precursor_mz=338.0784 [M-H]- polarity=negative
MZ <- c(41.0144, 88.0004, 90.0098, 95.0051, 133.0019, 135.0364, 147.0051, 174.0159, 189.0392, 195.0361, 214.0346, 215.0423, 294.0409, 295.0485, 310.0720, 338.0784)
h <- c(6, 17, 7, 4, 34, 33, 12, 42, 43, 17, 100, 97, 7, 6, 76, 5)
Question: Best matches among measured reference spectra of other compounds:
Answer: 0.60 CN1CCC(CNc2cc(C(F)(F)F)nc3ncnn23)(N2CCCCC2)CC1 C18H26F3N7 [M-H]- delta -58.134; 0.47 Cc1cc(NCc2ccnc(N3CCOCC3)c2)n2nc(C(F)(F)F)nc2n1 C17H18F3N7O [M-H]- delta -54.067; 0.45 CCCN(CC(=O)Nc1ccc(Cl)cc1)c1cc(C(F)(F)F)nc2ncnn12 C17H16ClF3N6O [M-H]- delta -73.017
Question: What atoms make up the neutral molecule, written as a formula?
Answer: C13H9F4N7
Question: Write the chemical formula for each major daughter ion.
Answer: 294.0409 C12H4F4N5-
Question: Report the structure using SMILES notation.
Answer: CNc1ncc(-c2nnnn2-c2ccc(F)cc2)c(C(F)(F)F)n1
Question: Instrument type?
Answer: Orbitrap ID-X, MSn scans merged into one pseudo-MS2
Question: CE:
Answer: stepped or merged NCE 20/30/40/60
